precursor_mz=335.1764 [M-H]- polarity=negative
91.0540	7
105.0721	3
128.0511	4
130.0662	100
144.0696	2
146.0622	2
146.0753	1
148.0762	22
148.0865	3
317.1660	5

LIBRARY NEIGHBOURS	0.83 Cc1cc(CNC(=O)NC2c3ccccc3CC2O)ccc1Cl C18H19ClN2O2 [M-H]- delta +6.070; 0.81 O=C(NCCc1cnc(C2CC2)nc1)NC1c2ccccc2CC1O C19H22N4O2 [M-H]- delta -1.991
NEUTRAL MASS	336.1838
CANDIDATE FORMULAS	C13H25F5N2O2 (+0.2 ppm), C21H24N2O2 (-0.3 ppm), C18H25FN2O3 (-3.7 ppm), C14H21FN8O (+4.3 ppm); 30 CHNOPSFCl formulas within 10 ppm
FORMULA	C21H24N2O2
PRECURSOR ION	C21H23N2O2-
GROUPS	alcohol, urea, benzene ring
SMILES	Cc1ccc2c(c1)C(NC(=O)NC1c3ccccc3CC1O)CCC2
INSTRUMENT	Bruker timsTOF Pro 2
COLLISION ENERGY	40 eV
CCS	188.2
